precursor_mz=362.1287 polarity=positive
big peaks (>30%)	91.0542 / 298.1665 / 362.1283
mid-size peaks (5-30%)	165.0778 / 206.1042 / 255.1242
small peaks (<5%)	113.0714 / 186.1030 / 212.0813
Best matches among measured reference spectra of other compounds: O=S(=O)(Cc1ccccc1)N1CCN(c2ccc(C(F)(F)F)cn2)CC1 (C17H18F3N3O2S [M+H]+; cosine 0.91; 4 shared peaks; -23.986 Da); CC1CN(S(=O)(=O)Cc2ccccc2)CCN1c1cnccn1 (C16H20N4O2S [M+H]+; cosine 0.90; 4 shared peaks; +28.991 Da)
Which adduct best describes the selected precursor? [M+H]+
Formula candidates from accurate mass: C16H19N5O3S (+1.6 ppm), C11H23NO12 (-1.7 ppm), C22H20NO2P (-4.8 ppm), C18H20ClN3O3 (+5.8 ppm), C14H29Cl2NO3S (-8.6 ppm); 88 CHNOPSFCl formulas within 10 ppm
Determine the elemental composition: C16H19N5O3S
Fragment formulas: 206.1042 C9H12N5O+; 165.0778 C7H9N4O+; 91.0542 C7H7+
Assigned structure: c1cccc(CS(=O)(=O)N2CCN(C(=O)c3nccnc3N)CC2)c1
MS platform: Bruker timsTOF Pro 2
CE: 20 eV
CCS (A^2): 178.6
